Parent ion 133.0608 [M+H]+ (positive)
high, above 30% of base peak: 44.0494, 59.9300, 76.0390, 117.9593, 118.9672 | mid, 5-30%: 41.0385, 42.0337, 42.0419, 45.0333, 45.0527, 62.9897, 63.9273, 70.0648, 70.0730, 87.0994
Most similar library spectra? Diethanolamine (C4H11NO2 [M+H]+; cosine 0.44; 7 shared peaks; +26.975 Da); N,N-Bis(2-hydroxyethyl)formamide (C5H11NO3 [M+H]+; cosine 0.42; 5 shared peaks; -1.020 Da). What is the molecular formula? C4H8N2O3. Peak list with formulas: 76.0390 C2H6NO2+, 45.0333 C2H5O+, 44.0494 C2H6N+, 42.0337 C2H4N+. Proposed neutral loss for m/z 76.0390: C2H3NO. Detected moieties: carboxylic acid; amide; primary amine. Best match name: Glycylglycine. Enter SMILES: NCC(=O)NCC(=O)O. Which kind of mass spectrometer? Orbitrap ID-X. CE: 60% (normalized).
